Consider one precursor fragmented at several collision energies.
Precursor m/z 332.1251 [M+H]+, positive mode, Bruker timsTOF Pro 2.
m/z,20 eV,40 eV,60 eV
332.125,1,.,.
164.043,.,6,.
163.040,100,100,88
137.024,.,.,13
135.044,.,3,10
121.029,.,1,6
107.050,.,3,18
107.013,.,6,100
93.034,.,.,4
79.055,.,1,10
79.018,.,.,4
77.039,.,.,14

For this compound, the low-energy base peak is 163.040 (C9H7O3+) and the high-energy base peak is 107.013 (C6H3O2+).
Chemical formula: C16H17N3O5
Structure, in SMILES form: Cc1nnc(C2COCCN2C(=O)c2cccc3c2OCCO3)o1
